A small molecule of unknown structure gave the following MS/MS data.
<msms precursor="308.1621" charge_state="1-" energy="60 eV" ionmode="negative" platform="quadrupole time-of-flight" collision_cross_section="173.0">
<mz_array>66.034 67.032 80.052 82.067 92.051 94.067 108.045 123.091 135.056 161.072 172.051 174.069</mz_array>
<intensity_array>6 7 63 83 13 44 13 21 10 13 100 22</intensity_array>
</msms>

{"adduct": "[M-H]-", "formula": "C15H23N3O4", "groups": "carboxylic acid, amide, methoxy, pyrrolidine, pyrazole", "smiles": "COCC1(C(=O)O)CCCN1C(=O)c1cnn(CC(C)C)c1"}
